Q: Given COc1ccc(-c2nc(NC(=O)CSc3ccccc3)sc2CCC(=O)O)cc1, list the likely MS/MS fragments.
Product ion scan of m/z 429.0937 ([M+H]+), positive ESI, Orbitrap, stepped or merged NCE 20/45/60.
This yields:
44.9792 Th, 4
123.0260 Th, 12
160.0754 Th, 15
177.0367 Th, 65
219.0586 Th, 62
220.0665 Th, 3
261.0694 Th, 11
278.0715 Th, 3
279.0800 Th, 100
291.0806 Th, 4
429.0936 Th, 84
